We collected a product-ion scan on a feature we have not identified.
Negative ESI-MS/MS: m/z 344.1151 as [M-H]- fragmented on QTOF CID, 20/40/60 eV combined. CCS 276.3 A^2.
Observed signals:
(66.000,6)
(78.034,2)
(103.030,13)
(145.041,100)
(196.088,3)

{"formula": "C19H15N5O2", "smiles": "c1(-c2cc(C(=O)Nc3ccc(Cn4cccn4)cc3)no2)ccncc1"}
